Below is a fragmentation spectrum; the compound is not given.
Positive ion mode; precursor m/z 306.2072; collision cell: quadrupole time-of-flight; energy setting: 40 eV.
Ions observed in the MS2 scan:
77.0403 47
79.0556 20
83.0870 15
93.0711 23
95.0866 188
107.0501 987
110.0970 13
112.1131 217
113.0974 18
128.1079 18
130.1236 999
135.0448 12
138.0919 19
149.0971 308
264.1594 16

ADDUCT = [M+H]+
FORMULA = C18H27NO3
GROUPS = amide; alcohol; benzene ring; piperidine
SMILES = CC(C)Oc1cccc(CC(=O)N2CCC(CO)CC2C)c1
